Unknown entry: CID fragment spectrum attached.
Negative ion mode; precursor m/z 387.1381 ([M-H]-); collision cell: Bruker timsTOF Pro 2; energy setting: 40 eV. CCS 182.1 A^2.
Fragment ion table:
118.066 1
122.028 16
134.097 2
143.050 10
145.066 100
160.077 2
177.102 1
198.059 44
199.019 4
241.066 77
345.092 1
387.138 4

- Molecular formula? C20H24N2O4S
- Compound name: N-(5-hydroxy-1,2,3,4-tetrahydronaphthalen-1-yl)-3-[(propan-2-yl)sulfamoyl]benzamide
- Write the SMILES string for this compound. CC(C)NS(=O)(=O)c1cccc(C(=O)NC2CCCc3c(O)cccc32)c1
